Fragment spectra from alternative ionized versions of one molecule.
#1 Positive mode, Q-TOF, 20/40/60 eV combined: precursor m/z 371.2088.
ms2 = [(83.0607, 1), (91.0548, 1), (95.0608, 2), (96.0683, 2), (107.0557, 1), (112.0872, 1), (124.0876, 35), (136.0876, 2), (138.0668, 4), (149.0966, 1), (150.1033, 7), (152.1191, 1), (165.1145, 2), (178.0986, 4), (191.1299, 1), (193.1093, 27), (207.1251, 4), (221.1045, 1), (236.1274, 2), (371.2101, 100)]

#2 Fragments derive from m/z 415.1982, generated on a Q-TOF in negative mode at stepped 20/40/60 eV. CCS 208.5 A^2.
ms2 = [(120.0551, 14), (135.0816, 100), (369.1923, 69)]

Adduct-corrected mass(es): 370.2015 from 371.2088 as [M+H]+, 370.2000 from 415.1982 as [M+HCOO]-.
1. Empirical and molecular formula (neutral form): C20H26N4O3
2. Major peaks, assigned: from the [M+HCOO]- precursor, 369.1923 C20H25N4O3-; 135.0816 C9H11O-; 120.0551 C6H6N3-
3. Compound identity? N-[1-(1,3-dimethyl-1H-pyrazol-5-yl)-2-oxopyrrolidin-3-yl]-2-[3-(propan-2-yl)phenoxy]acetamide
4. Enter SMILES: Cc1cc(N2CCC(NC(=O)COc3cccc(C(C)C)c3)C2=O)n(C)n1
